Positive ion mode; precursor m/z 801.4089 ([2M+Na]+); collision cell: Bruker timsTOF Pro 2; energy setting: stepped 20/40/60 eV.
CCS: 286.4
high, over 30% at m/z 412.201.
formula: C24H27N3O2
